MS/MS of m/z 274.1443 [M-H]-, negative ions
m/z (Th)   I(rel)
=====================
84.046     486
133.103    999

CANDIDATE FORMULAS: C11H22ClN5O (+1.0 ppm), C16H21NO3 (-2.1 ppm), C9H21N7OS (-4.6 ppm), C14H20F3NO (+6.8 ppm), C12H17N7O (+7.7 ppm); 11 CHNOPSFCl formulas within 10 ppm
FORMULA: C16H21NO3
FRAGMENTS: 133.103 C10H13-, 84.046 C4H6NO-
GROUPS: carboxylic acid; amide; benzene ring
SMILES: Cc1cc(C)c(CCNC(=O)C2(C(=O)O)CC2)c(C)c1
INSTRUMENT: Bruker timsTOF Pro 2
COLLISION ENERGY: 40 eV
CCS: 176.9
